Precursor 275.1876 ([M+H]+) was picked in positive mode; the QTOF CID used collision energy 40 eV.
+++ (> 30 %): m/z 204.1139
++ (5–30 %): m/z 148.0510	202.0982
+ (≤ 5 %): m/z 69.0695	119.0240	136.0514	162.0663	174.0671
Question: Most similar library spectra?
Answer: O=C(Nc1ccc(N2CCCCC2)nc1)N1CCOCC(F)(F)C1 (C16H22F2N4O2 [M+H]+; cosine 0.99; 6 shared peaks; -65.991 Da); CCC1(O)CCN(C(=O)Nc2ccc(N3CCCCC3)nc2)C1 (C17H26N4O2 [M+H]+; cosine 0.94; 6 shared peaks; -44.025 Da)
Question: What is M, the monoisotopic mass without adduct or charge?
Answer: 274.1794
Question: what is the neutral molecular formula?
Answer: C15H22N4O
Question: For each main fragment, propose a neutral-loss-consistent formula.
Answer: 204.1139 C11H14N3O+; 202.0982 C11H12N3O+; 174.0671 C9H8N3O+; 148.0510 C7H6N3O+; 136.0514 C6H6N3O+
Question: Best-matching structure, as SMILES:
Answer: O=C(Nc1ccc(N2CCCCC2)nc1)N1CCCC1
